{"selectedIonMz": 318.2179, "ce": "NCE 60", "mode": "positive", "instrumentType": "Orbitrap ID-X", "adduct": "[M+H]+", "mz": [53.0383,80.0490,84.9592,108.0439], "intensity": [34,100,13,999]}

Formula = C18H27N3O2
Precursor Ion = C18H28N3O2+
Name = N-{1-[(6-PROPOXYPYRIDIN-3-YL)METHYL]PYRROLIDIN-3-YL}CYCLOBUTANECARBOXAMIDE
Smiles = CCCOc1ccc(CN2CCC(NC(=O)C3CCC3)C2)cn1
